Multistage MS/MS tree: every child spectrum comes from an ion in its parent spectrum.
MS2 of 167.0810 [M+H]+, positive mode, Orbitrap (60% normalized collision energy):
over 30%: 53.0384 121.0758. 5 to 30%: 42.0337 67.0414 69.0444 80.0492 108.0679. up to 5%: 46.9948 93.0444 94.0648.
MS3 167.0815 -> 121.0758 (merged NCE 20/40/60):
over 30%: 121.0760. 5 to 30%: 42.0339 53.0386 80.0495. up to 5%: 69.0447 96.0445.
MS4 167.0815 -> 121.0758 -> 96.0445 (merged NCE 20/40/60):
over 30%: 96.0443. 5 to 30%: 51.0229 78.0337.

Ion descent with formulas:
C8H11N2O2+ -(CH2O2)-> C7H9N2+
Q: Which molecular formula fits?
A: C8H10N2O2
Q: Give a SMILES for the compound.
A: C(Cc1ccnc(C)n1)C(=O)O
